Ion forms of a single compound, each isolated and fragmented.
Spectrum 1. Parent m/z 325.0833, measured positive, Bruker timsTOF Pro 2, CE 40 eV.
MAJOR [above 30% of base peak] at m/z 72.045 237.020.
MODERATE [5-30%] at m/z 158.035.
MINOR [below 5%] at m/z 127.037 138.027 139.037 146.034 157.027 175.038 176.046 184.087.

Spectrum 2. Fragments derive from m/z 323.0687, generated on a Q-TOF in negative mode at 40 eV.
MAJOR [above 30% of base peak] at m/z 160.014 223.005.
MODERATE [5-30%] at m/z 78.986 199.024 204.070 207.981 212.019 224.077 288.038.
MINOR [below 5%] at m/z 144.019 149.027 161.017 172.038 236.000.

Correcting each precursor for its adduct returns 324.0760 from 325.0833 as [M+H]+; 324.0760 from 323.0687 as [M-H]-.
Question: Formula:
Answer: C12H15F3N2O3S
Question: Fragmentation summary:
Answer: from the [M+H]+ precursor, 237.020 C9H8F3O2S+, 175.038 C8H9F2S+, 158.035 C8H5F3+, 157.027 C8H4F3+, 72.045 C3H6NO+
Question: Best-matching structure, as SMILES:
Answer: CN(C)C(=O)NCc1cc(C(F)(F)F)cc(S(C)(=O)=O)c1
